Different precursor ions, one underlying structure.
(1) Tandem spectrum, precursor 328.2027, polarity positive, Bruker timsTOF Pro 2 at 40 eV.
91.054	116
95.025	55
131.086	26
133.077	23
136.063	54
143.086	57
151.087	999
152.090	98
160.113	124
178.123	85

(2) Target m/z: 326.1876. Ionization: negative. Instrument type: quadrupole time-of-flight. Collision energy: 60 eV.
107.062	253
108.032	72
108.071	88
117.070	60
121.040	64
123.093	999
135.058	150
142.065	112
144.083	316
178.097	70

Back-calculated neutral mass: 327.1954 from 328.2027 as [M+H]+; 327.1949 from 326.1876 as [M-H]-.
Question: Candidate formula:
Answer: C19H25N3O2
Question: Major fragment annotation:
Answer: from the [M+H]+ precursor, 178.123 C11H16NO+; 160.113 C11H14N+; 151.087 C8H11N2O+; 143.086 C11H11+; 91.054 C7H7+
Question: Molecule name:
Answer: [1-(3-tert-butyl-1H-pyrazole-4-carbonyl)-3-phenylpyrrolidin-3-yl]methanol
Question: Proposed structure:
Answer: CC(C)(C)c1n[nH]cc1C(=O)N1CCC(CO)(c2ccccc2)C1
